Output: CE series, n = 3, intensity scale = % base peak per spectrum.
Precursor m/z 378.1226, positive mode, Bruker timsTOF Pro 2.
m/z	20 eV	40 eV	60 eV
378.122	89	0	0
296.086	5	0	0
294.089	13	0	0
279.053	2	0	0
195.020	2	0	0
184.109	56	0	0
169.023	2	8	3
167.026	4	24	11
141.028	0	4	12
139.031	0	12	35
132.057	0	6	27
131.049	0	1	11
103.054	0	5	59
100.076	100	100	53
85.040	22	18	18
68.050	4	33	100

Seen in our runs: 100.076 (C5H10NO+) tops the low-energy scan, 68.050 (C4H6N+) tops the high-energy scan.
Question: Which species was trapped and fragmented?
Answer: [M+H]+
Question: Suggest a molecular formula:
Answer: C18H20ClN3O4
Question: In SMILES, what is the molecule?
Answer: COC1CC(c2nnc(C)o2)N(C(=O)C2COc3ccc(Cl)cc3C2)C1
